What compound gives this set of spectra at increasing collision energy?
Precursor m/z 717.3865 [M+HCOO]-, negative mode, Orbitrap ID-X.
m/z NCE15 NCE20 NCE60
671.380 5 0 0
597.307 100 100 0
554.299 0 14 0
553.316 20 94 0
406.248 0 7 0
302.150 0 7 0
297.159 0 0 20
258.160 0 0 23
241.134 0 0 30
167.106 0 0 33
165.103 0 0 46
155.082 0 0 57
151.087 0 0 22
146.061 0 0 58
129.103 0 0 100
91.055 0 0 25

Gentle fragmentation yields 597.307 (C35H41N4O5-) as the main ion, while stronger fragmentation makes 129.103 (C6H13N2O-) the main ion.
{"fragments": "597.307 C35H41N4O5-; 297.159 C18H21N2O2-; 258.160 C15H20N3O-; 241.134 C15H17N2O-; 167.106 C8H13N3O-; 165.103 C9H13N2O-; 155.082 C7H11N2O2-; 151.087 C8H11N2O-", "formula": "C39H52N4O6", "class": "Organic acids and derivatives > Peptidomimetics > Hybrid peptides", "smiles": "CC(C)CC(NC(=O)C(Cc1ccccc1)CC(O)C(Cc1ccccc1)NC(=O)OC(C)(C)C)C(=O)NC(Cc1ccccc1)C(N)=O"}
